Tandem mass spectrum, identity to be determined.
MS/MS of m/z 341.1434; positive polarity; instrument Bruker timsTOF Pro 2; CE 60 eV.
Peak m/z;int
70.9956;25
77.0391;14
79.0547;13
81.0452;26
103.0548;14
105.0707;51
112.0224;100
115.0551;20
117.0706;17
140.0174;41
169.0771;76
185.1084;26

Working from [M+H]+: M = 341.1434 - 1.0073 = 340.1361 Da.
Elemental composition C18H20N4OS (+1.0 ppm, RDBE 11), picked from 60 formulas within 10 ppm.
Fragment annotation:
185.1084 C12H13N2+, loss of C6H8N2OS
169.0771 C11H9N2+, loss of C7H12N2OS
140.0174 C6H6NOS+, loss of C12H15N3
112.0224 C5H6NS+, loss of C13H15N3O
105.0707 C8H9+, loss of C10H12N4OS
103.0548 C8H7+, loss of C10H14N4OS
81.0452 C4H5N2+, loss of C14H16N2OS
79.0547 C6H7+, loss of C12H14N4OS
77.0391 C6H5+, loss of C12H16N4OS; phenyl
Formula C18H20N4OS - structure Cc1nc(C)c(C(=O)NCc2nccn2CCc2ccccc2)s1.
